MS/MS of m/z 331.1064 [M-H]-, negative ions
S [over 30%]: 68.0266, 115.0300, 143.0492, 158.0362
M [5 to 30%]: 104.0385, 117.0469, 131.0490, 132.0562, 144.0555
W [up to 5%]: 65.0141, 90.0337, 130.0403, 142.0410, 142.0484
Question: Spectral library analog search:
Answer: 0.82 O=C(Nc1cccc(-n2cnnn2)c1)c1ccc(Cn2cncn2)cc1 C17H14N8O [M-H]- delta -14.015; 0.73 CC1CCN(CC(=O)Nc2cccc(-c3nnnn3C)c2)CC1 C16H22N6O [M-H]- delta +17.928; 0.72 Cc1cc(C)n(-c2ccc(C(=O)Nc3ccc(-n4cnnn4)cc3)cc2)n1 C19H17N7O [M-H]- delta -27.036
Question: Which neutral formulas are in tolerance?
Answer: C16H12N8O (+0.8 ppm), C10H19F3N4O3S (+2.0 ppm), C8H22ClN6O4P (+2.4 ppm), C15H22ClFN2OS (+3.4 ppm), C8H19ClF2N8S (+8.1 ppm); 72 CHNOPSFCl formulas within 10 ppm
Question: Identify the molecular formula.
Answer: C16H12N8O
Question: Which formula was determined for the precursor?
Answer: C16H11N8O-
Question: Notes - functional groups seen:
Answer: amide, benzene ring
Question: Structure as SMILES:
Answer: O=C(Nc1cccc(-n2cnnn2)c1)c1ccc(-n2cncn2)cc1
Question: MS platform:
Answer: Bruker timsTOF Pro 2
Question: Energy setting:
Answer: 60 eV
Question: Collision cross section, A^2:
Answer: 181.3
